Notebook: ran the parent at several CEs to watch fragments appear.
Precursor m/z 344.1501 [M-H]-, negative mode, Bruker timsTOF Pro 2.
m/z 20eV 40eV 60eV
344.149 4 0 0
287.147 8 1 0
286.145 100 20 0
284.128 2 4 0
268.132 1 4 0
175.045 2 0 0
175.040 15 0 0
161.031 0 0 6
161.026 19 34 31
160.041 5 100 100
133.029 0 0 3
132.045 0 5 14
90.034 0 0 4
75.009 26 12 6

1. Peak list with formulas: 286.145 C17H20NO3-; 175.040 C10H7O3-; 161.026 C9H5O3-
2. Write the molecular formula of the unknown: C19H23NO5
3. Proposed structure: O=C(COc1ccc2ccc(=O)oc2c1)NCCCC1CCCC1O
4. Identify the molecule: N-[3-(2-hydroxycyclopentyl)propyl]-2-[(2-oxo-2H-chromen-7-yl)oxy]acetamide
